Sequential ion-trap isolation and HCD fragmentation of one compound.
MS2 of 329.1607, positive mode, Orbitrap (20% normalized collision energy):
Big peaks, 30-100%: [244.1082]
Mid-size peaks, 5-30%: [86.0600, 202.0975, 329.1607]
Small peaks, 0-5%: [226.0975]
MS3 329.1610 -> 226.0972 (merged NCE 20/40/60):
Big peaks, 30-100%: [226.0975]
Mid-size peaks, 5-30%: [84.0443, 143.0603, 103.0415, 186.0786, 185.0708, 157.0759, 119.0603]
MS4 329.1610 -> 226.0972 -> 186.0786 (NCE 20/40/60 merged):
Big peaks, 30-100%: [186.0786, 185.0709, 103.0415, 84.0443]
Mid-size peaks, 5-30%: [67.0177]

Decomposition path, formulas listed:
C17H21N4O3+ -(C4H9NO2)-> C13H12N3O+ -(C2H2N)-> C11H10N2O+
The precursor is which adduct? [M+H]+. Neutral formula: C17H20N4O3. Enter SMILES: Cc1cc(=O)nc(-c2ccc(NC(=O)CC3COCCN3)cc2)[nH]1.
